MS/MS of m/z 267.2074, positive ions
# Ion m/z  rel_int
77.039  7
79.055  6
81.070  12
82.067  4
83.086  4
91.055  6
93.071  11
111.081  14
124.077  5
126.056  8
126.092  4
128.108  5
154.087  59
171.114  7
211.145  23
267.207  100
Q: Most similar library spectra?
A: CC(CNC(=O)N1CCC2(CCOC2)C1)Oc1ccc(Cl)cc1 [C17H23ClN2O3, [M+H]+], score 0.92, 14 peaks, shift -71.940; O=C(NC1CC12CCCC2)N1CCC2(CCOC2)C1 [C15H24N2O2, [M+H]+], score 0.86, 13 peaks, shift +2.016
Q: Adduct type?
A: [M+H]+
Q: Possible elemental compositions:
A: C12H27FN2O3 (-1.7 ppm), C15H26N2O2 (+2.6 ppm), C10H27ClN6 (+5.8 ppm), C8H23FN8O (+8.4 ppm); 5 CHNOPSFCl formulas within 10 ppm
Q: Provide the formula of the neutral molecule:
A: C15H26N2O2
Q: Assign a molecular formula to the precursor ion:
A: C15H27N2O2+
Q: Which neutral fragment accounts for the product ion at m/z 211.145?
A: C4H8
Q: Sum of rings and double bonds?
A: 4
Q: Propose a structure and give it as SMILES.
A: C1CC2(CCN(C(=O)NC(CC)CC3CC3)C2)CO1
Q: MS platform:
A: Bruker timsTOF Pro 2
Q: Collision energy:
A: 20/40/60 eV combined
Q: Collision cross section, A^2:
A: 166.6
